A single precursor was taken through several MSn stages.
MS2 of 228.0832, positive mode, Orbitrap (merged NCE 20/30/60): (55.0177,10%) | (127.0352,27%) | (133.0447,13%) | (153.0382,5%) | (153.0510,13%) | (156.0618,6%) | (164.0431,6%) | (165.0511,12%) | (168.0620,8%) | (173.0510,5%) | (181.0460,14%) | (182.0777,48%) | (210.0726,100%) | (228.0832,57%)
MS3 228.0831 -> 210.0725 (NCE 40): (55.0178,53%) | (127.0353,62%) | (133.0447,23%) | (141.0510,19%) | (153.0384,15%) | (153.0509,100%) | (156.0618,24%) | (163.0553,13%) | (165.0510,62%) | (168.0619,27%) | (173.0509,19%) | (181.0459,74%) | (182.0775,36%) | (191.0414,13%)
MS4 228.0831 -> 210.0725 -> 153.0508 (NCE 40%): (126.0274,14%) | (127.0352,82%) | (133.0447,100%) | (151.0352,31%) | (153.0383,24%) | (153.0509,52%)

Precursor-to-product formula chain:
C11H12F2NO2+ -(H2O)-> C11H10F2NO+ -(C2H3NO)-> C9H7F2+
{"adduct": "[M+H]+", "formula": "C11H11F2NO2", "name": "(3S,4R)-4-(2,4-DIFLUOROPHENYL)PYRROLIDINE-3-CARBOXYLIC ACID", "smiles": "O=C(O)C1CNCC1c1ccc(F)cc1F"}
